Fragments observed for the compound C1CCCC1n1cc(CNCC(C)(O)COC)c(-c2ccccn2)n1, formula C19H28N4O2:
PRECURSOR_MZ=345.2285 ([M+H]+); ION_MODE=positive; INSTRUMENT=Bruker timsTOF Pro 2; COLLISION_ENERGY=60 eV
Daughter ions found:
strong (>30%): 130.0658 158.0719
medium (5-30%): 77.0399 103.0552 226.1346
weak (<5%): 78.0351 93.0584 128.0503
Collision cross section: 188.1
